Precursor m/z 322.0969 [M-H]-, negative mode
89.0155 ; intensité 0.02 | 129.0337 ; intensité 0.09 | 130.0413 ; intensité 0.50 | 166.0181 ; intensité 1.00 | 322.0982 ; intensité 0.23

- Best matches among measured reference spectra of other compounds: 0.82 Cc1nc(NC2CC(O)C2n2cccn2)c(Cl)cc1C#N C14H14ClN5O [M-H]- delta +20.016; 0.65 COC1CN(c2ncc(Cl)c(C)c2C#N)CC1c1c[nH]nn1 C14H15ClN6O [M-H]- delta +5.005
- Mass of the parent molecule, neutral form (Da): 323.1037
- Neutral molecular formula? C15H18ClN3O3
- Fragment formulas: 166.0181 C7H5ClN3-, 130.0413 C7H4N3-
- Annotated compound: 3-[(3-chloro-5-cyano-6-methylpyridin-2-yl)amino]-2-(oxan-4-yl)propanoic acid
- Structure, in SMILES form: Cc1nc(NCC(C(=O)O)C2CCOCC2)c(Cl)cc1C#N
- Instrument: Bruker timsTOF Pro 2
- Collision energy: 20/40/60 eV combined
- Collision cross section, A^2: 177.1
